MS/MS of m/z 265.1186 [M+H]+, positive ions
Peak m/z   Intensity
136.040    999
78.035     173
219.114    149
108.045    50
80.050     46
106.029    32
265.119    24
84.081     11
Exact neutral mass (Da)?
264.1110
Based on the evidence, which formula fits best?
C13H16N2O4
Give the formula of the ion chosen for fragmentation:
C13H17N2O4+
Peak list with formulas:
219.114 C12H15N2O2+; 136.040 C7H6NO2+; 78.035 C5H4N+
Structure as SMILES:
C1CCCC1(NC(=O)c1cccnc1OC)C(=O)O
Exam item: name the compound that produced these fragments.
1-(2-methoxypyridine-3-amido)cyclopentane-1-carboxylic acid
Which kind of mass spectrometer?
Bruker timsTOF Pro 2
CE:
20/40/60 eV combined
CCS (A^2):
154.8
